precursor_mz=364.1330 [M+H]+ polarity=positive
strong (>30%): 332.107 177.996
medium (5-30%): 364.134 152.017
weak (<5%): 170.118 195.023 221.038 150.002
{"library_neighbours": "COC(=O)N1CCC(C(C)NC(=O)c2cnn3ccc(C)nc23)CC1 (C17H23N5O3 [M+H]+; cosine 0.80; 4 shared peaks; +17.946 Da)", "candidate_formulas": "C13H24ClF2NO6 (-0.8 ppm), C17H21N3O4S (+1.2 ppm), C11H24Cl2FN5O3 (+4.7 ppm), C10H24ClFN5O4P (+5.2 ppm), C14H22ClF4NO3 (+9.1 ppm); 91 CHNOPSFCl formulas within 10 ppm", "formula": "C17H21N3O4S", "precursor_ion": "C17H22N3O4S+", "fragments": "332.107 C16H18N3O3S+, 177.996 C8H4NO2S+, 170.118 C9H16NO2+, 152.017 C7H6NOS+", "neutral_losses": "CH4O (methanol) to 332.107", "smiles": "N1(C(=O)OC)CCC(C(C)NC(=O)c2cnc(-c3ccco3)s2)CC1", "name": "methyl 4-(1-{[2-(furan-2-yl)-1,3-thiazol-5-yl]formamido}ethyl)piperidine-1-carboxylate", "instrument": "Bruker timsTOF Pro 2", "collision_energy": "20 eV", "ccs": "184.9"}
